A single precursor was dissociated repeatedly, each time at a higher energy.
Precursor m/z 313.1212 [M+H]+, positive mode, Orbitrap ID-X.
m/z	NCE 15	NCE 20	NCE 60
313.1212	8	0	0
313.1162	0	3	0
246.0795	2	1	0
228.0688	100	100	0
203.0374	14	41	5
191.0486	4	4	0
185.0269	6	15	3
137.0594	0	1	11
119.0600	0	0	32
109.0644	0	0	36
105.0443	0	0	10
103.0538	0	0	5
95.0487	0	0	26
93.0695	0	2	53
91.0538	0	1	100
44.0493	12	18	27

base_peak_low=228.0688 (C10H14NO3S+); base_peak_high=91.0538 (C7H7+)
Question: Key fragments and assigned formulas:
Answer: 228.0688 C10H14NO3S+, 185.0269 C8H9O3S+, 109.0644 C7H9O+, 93.0695 C7H9+, 91.0538 C7H7+, 44.0493 C2H6N+
Question: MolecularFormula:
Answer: C14H20N2O4S
Question: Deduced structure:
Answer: COc1ccc(C)cc1S(=O)(=O)N(C)CC(=O)NC1CC1
Question: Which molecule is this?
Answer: N-cyclopropyl-2-[[(2-methoxy-5-methylphenyl)sulfonyl](methyl)amino]acetamide
